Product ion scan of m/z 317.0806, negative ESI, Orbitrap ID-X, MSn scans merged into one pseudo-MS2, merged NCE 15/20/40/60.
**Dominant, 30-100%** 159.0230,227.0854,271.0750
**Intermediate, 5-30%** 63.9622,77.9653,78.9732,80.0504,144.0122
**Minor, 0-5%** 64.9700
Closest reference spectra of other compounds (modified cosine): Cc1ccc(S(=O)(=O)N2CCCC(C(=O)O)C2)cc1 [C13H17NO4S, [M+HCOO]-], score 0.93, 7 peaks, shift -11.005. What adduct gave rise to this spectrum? [M+HCOO]-. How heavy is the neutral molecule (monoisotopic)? 272.0831. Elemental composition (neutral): C11H16N2O4S. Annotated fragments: 271.0750 C11H15N2O4S-, 227.0854 C10H15N2O2S-, 159.0230 C5H7N2O2S-. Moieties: carboxylic acid; sulfonamide; piperidine. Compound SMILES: Cn1ccc(S(=O)(=O)N2CCC(C(=O)O)CC2)c1.
